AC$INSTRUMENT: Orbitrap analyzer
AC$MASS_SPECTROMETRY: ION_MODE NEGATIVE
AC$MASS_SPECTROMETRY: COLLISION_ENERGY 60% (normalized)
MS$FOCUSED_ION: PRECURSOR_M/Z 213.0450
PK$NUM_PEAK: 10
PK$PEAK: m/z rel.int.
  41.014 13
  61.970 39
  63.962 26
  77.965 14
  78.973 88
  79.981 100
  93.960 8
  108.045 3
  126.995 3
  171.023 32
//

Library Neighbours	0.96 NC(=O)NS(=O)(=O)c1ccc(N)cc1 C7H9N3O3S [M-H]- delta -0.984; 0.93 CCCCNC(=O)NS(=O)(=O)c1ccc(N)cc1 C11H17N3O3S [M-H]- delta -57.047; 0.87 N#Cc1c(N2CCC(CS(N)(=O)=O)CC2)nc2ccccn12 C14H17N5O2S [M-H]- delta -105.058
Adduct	[M-H]-
Candidate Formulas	C7H10N4O2S (-0.8 ppm), C5H12FN2O4P (+1.9 ppm), C5H4F2N8 (-2.0 ppm), C8H16Cl2O2 (-2.1 ppm), C7H7F5N2 (-3.1 ppm); 8 CHNOPSFCl formulas within 5 ppm
Formula	C7H10N4O2S
Precursor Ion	C7H9N4O2S-
Class	Benzene and substituted derivatives / Benzenesulfonamides
Groups	aniline nitrogen, sulfonamide, guanidine, benzene ring
Smiles	Nc1ccc(S(=O)(=O)N=C(N)N)cc1
Name	sulfaguanidine
